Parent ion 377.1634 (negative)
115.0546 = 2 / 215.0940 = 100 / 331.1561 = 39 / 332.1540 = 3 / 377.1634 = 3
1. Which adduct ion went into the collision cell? [M+HCOO]-
2. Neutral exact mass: 332.1637
3. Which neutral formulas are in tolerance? C15H26FN2O3P (-3.9 ppm), C20H20N4O (+4.5 ppm), C18H30Cl2O (-6.5 ppm); 41 CHNOPSFCl formulas within 10 ppm
4. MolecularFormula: C20H20N4O
5. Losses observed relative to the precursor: CH2O2 (formic acid from the adduct) to 331.1561
6. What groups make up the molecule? urea; benzene ring; imidazole
7. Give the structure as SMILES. O=C(NCc1ccc(-n2ccnc2)cc1)NC1Cc2ccccc2C1
8. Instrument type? Bruker timsTOF Pro 2
9. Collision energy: 20 eV
10. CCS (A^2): 213.8
